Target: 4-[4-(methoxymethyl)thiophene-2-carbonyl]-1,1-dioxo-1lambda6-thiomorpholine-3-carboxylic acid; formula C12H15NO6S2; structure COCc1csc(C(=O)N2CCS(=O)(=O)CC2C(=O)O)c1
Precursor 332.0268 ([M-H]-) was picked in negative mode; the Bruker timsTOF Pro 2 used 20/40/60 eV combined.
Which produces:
strong (>30%): 127.0226 [C6H7OS-] 196.0441 [C9H10NO2S-]
medium (5-30%): 94.9961 [C5H3S-]
weak (<5%): 97.0117 [C5H5S-] 288.0373 [C11H14NO4S2-]
